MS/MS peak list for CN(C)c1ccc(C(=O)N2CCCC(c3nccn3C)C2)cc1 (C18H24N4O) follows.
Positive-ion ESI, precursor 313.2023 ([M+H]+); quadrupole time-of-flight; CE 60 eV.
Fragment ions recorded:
77.0396 202 C6H5+
79.0553 108 C6H7+
91.0553 186 C7H7+
92.0501 35 C6H6N+
93.0704 46
103.0548 46 C8H7+
104.0506 112 C7H6N+
105.0581 281 C7H7N+
118.0659 71 C8H8N+
119.0731 47 C8H9N+
120.0815 308 C8H10N+
148.0762 999 C9H10NO+
